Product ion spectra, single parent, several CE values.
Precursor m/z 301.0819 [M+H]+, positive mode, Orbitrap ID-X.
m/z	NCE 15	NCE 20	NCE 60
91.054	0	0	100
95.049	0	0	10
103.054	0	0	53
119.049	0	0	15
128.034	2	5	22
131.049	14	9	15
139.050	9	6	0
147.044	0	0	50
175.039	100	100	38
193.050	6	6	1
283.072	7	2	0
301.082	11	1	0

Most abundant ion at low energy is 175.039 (C10H7O3+); at high energy it is 91.054 (C7H7+).
1. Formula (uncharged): C15H12N2O5
2. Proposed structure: n1coc(C)c1C(=O)NCc1c(C(=O)O)oc2ccccc12
